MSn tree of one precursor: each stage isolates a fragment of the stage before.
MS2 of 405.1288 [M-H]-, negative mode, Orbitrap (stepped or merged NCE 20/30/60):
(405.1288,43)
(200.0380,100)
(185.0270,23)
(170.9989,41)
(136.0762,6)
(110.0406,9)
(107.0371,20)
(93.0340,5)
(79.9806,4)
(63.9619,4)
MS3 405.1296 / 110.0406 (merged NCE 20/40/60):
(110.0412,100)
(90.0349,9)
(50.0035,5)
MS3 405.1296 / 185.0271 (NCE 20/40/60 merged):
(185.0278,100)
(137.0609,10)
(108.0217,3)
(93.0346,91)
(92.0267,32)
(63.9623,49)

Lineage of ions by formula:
C20H22FN2O4S-, minus C14H17NO4S gives C6H5FN-
C20H22FN2O4S-, minus C12H13FN2O gives C8H9O3S-
1. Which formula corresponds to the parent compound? C20H23FN2O4S
2. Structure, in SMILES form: CCOc1cccc(S(=O)(=O)N2CCC(C(=O)Nc3ccc(F)cc3)CC2)c1
